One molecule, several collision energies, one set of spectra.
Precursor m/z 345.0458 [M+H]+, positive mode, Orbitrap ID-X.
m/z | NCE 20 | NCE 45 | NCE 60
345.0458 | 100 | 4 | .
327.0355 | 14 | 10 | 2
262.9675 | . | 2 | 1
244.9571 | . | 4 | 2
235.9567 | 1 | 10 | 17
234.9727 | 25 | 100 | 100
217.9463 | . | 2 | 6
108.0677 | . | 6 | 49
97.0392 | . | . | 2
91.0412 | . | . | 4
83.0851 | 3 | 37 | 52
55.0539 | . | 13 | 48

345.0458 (C13H18IN2O+) dominates at low energy and 234.9727 (C6H8IN2+) at high energy.
Write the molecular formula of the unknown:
C13H17IN2O
Canonical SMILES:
Cc1nc(NC(=O)C2CCCCC2)ccc1I
